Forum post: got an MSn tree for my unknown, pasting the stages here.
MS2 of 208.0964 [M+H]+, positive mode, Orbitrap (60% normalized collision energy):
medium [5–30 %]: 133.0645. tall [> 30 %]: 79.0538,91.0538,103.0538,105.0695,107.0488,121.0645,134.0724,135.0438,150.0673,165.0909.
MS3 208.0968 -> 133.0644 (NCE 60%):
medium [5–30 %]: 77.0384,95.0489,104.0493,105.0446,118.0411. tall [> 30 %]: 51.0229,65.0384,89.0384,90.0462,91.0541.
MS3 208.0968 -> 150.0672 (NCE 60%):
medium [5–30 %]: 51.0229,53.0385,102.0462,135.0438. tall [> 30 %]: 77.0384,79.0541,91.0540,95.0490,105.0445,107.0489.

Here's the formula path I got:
C11H14NO3+ -(C2H5NO2)-> C9H9O+
C11H14NO3+ -(C2H4NO)-> C9H10O2+
Formula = C11H13NO3
Class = Organoheterocyclic compounds > Isoquinolines and derivatives
Np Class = Alkaloids; Pseudoalkaloids
Smiles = COc1cc2c(cc1OC)C(=O)NCC2
Name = Corydaldine
